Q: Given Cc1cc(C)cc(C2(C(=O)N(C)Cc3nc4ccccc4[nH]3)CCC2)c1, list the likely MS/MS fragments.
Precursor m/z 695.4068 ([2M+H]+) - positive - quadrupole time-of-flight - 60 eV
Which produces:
mz,intensity,formula
131.0599,22,C8H7N2+
159.1169,100,C12H15+
289.1370,16,
348.2110,21,
Ion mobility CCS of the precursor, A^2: 266.7
